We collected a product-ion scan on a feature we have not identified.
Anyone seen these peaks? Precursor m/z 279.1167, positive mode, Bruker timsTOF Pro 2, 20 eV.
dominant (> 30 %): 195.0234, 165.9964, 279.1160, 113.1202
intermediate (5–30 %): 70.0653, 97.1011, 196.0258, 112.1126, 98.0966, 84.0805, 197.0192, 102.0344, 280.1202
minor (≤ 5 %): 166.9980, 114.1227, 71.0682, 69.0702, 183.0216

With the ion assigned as [M+H]+, the free molecule has mass 279.1167 - 1.0073 = 278.1094.
Accurate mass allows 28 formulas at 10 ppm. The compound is C14H18N2O2S (+1.9 ppm, 7 rings plus double bonds).
Peak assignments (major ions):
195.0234 C8H7N2O2S+, loss of C6H12
165.9964 C7H4NO2S+, loss of C7H15N
113.1202 C7H15N+, loss of C7H4NO2S
112.1126 C7H14N+, loss of C7H5NO2S
102.0344 C7H4N+, loss of C7H15NO2S
98.0966 C6H12N+, loss of C8H7NO2S
97.1011 C7H13+, loss of C7H6N2O2S
84.0805 C5H10N+, loss of C9H9NO2S
70.0653 C4H8N+, loss of C10H11NO2S
Candidate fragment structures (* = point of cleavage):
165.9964 *S(=O)(=O)c1cccc(C#N)c1
113.1202 *N1CCCCCCC1
112.1126 *N1CCCCCCC1
102.0344 *c1cccc(C#N)c1
We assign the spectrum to 3-(azocane-1-sulfonyl)benzonitrile, formula C14H18N2O2S, SMILES C1CCCCCN(S(=O)(=O)c2cccc(C#N)c2)C1.
